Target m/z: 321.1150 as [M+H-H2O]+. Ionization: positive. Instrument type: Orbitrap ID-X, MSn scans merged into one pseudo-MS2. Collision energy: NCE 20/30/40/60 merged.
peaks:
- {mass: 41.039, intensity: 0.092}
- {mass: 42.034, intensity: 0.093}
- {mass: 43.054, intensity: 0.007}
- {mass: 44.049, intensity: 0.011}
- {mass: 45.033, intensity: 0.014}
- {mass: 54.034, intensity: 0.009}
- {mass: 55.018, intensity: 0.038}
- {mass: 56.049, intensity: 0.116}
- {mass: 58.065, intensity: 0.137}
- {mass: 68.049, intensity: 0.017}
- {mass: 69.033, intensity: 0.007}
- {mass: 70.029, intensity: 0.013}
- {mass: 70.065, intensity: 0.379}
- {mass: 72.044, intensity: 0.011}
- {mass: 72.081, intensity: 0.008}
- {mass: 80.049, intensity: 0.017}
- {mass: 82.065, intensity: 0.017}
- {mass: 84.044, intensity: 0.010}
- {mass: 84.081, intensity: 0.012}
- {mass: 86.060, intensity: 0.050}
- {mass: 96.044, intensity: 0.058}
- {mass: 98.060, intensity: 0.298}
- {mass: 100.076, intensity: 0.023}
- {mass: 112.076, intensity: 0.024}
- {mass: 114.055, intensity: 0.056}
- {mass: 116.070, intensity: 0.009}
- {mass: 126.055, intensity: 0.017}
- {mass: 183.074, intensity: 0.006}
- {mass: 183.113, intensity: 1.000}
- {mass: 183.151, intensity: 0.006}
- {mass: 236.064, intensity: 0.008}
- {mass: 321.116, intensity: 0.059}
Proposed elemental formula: C18H15FN4O2
Top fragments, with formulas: 70.065 C4H8N+; 55.018 C3H3O+; 41.039 C3H5+
